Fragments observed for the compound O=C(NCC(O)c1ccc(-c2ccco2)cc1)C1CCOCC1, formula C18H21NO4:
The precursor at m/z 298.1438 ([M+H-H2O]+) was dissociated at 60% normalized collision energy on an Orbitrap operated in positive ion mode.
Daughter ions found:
41.0385 12 C3H5+
43.0177 47 C2H3O+
55.0540 24 C4H7+
57.0696 83 C4H9+
67.0539 100 C5H7+
85.0645 54 C5H9O+
141.0697 35 C11H9+
143.0727 13 C10H9N+
157.0884 15 C11H11N+
168.0807 22 C12H10N+
169.0645 14 C12H9O+
186.0912 19 C12H12NO+
